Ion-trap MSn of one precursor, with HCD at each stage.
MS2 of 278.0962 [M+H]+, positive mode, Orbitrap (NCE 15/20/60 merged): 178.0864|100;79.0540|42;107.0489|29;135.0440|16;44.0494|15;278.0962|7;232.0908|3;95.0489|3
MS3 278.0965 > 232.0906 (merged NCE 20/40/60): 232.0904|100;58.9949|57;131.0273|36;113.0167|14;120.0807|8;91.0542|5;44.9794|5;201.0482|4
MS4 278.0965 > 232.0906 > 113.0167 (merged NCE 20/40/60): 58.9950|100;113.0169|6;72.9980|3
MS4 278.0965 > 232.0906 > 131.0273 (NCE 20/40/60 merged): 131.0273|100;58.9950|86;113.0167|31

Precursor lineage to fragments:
C13H16N3O2S+ -(CH2O2)-> C12H14N3S+ -(C8H9N)-> C4H5N2S+
Formula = C13H15N3O2S
Smiles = C(C(=O)O)(c1ccccc1)N(C)Cc1nnc(C)s1
